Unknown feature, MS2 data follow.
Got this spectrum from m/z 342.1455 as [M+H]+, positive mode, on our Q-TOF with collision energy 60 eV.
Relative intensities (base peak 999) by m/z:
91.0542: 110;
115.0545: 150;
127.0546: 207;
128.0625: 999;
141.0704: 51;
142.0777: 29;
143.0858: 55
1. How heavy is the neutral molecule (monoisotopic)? 341.1376
2. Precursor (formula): C18H20N3O4+
3. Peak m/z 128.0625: C10H8+
4. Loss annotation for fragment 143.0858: C7H9N3O4
5. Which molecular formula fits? C18H19N3O4
6. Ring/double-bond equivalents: 11
7. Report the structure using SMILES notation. CCN1C(=O)C(=O)N(CC(=O)N2CC=C(c3ccccc3)CC2)C1=O
